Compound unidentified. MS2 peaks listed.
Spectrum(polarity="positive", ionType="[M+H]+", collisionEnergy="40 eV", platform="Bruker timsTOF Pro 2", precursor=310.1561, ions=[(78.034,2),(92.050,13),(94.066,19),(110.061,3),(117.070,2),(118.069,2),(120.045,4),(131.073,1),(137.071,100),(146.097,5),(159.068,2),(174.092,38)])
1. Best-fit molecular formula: C18H19N3O2
2. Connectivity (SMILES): C1C(=O)N(C)c2ccc(C(C)NC(=O)c3ccc(C)nc3)cc21
3. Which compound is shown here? 6-methyl-N-[1-(1-methyl-2-oxo-2,3-dihydro-1H-indol-5-yl)ethyl]pyridine-3-carboxamide
